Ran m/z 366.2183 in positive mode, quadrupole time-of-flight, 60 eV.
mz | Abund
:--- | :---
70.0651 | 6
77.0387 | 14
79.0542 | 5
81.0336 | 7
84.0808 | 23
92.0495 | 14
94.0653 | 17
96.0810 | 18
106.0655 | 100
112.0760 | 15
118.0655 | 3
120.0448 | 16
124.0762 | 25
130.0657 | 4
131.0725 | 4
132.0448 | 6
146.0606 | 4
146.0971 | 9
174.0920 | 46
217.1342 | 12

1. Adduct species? [M+H]+
2. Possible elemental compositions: C14H29ClFN7O (+1.1 ppm), C22H27N3O2 (+1.9 ppm), C14H32ClN7S (-5.0 ppm), C20H26F3N3 (+8.6 ppm), C12H31N9S2 (-9.2 ppm); 35 CHNOPSFCl formulas within 10 ppm
3. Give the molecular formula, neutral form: C22H27N3O2
4. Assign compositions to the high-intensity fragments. 174.0920 C11H12NO+; 124.0762 C7H10NO+; 106.0655 C7H8N+; 96.0810 C6H10N+; 84.0808 C5H10N+
5. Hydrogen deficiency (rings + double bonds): 11
6. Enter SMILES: c1ccccc1NC(=O)C1CCCN(CC(=O)N(CC)c2ccccc2)C1
